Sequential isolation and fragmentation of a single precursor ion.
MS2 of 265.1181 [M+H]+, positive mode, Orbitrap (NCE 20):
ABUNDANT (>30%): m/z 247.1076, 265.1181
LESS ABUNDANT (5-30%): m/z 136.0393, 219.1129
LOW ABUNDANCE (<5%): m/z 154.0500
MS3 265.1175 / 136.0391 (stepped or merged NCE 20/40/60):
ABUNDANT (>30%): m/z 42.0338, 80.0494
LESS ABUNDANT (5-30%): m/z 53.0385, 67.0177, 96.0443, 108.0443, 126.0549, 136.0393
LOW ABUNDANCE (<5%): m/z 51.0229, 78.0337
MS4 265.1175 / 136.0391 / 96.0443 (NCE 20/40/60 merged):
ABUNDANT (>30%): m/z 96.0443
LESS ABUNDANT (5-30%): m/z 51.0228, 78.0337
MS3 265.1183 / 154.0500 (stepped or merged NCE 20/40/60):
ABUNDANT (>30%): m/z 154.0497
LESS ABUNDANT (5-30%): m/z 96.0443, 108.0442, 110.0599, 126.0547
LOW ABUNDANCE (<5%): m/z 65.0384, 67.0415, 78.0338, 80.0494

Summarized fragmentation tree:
C13H17N2O4+, minus C6H11NO2 gives C7H6NO2+, minus C2O gives C5H6NO+
C13H17N2O4+, minus C6H9NO gives C7H8NO3+
{"formula": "C13H16N2O4", "smiles": "Cn1ccc(C(=O)N2CCCC(C(=O)O)C2)cc1=O", "name": "1-(1-methyl-2-oxo-1,2-dihydropyridine-4-carbonyl)piperidine-3-carboxylic acid"}
